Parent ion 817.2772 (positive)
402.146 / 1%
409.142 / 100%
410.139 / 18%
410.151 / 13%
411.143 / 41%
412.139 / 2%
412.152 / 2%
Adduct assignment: [2M+H]+
Neutral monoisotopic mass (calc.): 408.1353
What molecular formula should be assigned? C22H21ClN4O2
Which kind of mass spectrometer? Bruker timsTOF Pro 2
Collision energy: 20 eV
Collision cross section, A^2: 277.8
